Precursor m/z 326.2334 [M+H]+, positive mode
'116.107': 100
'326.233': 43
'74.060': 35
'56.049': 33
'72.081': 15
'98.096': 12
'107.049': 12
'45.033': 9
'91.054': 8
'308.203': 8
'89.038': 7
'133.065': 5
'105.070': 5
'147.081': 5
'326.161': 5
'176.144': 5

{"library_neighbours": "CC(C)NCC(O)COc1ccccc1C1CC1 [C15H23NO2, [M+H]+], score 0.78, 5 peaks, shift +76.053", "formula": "C18H31NO4", "precursor_ion": "C18H32NO4+", "fragments": "116.107 C6H14NO+, 74.060 C3H8NO+, 56.049 C3H6N+", "diagnostic_ions": "107.049 = hydroxybenzyl, 91.054 = benzyl/tropylium", "class": "Benzylethers", "groups": "alcohol, secondary amine, benzene ring", "smiles": "CC(C)NCC(O)COc1ccc(COCCOC(C)C)cc1", "name": "Bisoprolol", "instrument": "Orbitrap ID-X", "collision_energy": "stepped or merged NCE 20/30/60"}
